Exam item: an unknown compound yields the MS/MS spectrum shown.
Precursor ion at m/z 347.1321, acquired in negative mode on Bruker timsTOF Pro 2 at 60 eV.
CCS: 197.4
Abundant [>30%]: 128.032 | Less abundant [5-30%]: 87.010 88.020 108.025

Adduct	[M-H]-
Formula	C17H18F2N4O2
Smiles	C(C)NC(=O)c1ccc(N(C)CC(=O)Nc2cc(F)cc(F)c2)nc1
